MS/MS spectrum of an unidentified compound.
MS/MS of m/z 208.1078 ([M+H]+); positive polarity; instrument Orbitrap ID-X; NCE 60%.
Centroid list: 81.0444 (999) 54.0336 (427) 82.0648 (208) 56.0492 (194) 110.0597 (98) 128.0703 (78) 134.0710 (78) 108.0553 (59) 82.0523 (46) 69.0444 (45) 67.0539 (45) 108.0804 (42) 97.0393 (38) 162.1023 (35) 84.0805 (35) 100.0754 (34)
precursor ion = C10H14N3O2+
fragments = 134.0710 C7H8N3+, 128.0703 C6H10NO2+, 110.0597 C6H8NO+, 108.0553 C5H6N3+, 82.0648 C5H8N+, 81.0444 C4H5N2+, 56.0492 C3H6N+, 54.0336 C3H4N+
diagnostic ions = 84.0805 = tetrahydropyridinium (piperidine type)
formula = C10H13N3O2
smiles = O=C(O)C1CCCN(c2cnccn2)C1
